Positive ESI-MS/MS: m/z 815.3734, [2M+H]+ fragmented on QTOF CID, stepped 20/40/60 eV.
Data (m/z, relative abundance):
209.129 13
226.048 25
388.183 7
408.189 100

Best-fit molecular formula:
C21H24F3N3O2
Main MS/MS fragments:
408.189 C21H25F3N3O2+, 388.183 C21H24F2N3O2+, 226.048 C11H7F3NO+
Propose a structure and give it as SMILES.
n1(C)c(C(=O)N2CCCC(N3CCCCC3=O)C2)cc2cc(C(F)(F)F)ccc21
Record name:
1'-[1-methyl-5-(trifluoromethyl)-1H-indole-2-carbonyl]-[1,3'-bipiperidin]-2-one
